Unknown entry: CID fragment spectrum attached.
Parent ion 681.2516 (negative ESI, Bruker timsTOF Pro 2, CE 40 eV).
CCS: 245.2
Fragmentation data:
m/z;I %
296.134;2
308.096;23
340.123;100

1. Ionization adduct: [2M-H]-
2. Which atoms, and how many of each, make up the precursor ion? C32H45N2O10S2-
3. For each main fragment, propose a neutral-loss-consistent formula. 340.123 C16H22NO5S-; 308.096 C15H18NO4S-
4. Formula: C16H23NO5S
5. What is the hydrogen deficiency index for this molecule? 6
6. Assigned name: 4-[1-(3-methoxybenzenesulfonyl)piperidin-2-yl]butanoic acid
7. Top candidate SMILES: COc1cccc(S(=O)(=O)N2CCCCC2CCCC(=O)O)c1
